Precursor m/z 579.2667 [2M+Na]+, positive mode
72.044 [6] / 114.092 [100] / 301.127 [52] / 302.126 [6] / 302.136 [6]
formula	C13H18N4O3
precursor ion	C26H36N8NaO6+
smiles	N#Cc1cn(CC)c(=O)n(CCCC(=O)N(C)C)c1=O
instrument	Bruker timsTOF Pro 2
collision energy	60 eV
ccs	233.3
